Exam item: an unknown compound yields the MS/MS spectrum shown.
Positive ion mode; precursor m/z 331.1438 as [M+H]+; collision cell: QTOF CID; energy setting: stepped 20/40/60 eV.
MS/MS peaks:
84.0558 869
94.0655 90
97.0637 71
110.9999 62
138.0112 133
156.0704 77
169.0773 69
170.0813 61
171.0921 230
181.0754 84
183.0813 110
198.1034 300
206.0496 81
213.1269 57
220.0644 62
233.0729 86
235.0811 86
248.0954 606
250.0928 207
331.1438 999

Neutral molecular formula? C16H19ClN6. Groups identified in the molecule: aniline nitrogen, benzene ring, pyrazole, aryl chloride. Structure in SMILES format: c1nn(-c2ccccc2Cl)c(C(C)C)c1NCc1cnnn1C. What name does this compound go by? 1-(2-chlorophenyl)-N-[(1-methyl-1H-1,2,3-triazol-5-yl)methyl]-5-(propan-2-yl)-1H-pyrazol-4-amine.
